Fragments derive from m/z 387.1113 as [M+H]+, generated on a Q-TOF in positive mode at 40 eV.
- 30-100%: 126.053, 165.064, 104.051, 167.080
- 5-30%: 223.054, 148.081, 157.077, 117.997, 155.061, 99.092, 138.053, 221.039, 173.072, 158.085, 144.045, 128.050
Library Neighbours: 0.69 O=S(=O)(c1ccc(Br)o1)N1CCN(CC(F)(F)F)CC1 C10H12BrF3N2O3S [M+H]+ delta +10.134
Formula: C16H17F3N4O2S
Fragments: 167.080 C6H10F3N2+; 165.064 C6H8F3N2+; 126.053 C4H7F3N+
Groups: tertiary amine; sulfonamide; benzene ring; piperazine; pyrimidine; trifluoromethyl
Smiles: c1ccc(-c2ncc(S(=O)(=O)N3CCN(CC(F)(F)F)CC3)cn2)cc1
Name: 2-phenyl-5-{[4-(2,2,2-trifluoroethyl)piperazin-1-yl]sulfonyl}pyrimidine
